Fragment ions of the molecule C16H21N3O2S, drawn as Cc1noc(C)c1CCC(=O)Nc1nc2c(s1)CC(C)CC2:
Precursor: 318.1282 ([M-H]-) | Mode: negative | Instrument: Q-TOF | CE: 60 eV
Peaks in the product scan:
Ion m/z  Intensity  annotation
77.042  62
82.029  58  C4H4NO-
82.066  52  C5H8N-
83.051  687
106.067  184  C7H8N-
109.040  59
117.043  93
124.011  728  C5H4N2S-
124.023  164  C6H6NS-
124.079  64
125.020  109  C5H5N2S-
125.028  97
133.039  42  C7H5N2O-
133.075  115
134.022  42
140.051  87
140.055  128  C7H10NS-
152.053  264  C8H10NS-
166.057  999  C8H10N2S-
167.066  179  C8H11N2S-
CCS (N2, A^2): 183.3
